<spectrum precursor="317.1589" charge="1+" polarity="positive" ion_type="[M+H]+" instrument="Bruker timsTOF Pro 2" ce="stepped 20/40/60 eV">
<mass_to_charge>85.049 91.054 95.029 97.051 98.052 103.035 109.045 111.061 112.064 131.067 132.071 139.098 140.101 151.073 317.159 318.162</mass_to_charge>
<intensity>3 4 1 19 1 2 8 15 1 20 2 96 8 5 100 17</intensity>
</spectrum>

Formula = C14H19F3N4O
Smiles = CC1CN(C(=O)C2CCCC(C(F)(F)F)C2)c2ncnn2C1
